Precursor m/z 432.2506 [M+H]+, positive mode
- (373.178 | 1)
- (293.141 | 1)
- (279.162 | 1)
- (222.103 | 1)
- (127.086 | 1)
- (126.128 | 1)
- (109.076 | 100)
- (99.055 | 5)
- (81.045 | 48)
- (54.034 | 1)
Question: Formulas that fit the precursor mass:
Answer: C24H29N7O (-0.1 ppm), C22H39FNO2PS (+2.3 ppm), C14H38N7O4PS (-2.4 ppm), C20H37N3O5S (-4.8 ppm); 44 CHNOPSFCl formulas within 5 ppm
Question: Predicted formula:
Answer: C24H29N7O
Question: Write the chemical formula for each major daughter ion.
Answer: 109.076 C6H9N2+; 81.045 C4H5N2+
Question: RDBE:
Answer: 14
Question: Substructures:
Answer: amide; benzene ring; pyridine; imidazole; pyrazole
Question: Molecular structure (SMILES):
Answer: CCN(CC)c1ccc(-c2nc3cc(C(=O)NC)ccc3n2Cc2ccn(CC)n2)cn1
Question: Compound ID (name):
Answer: CBP/p300-IN-3
Question: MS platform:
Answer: Orbitrap ID-X
Question: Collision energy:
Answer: NCE 60%
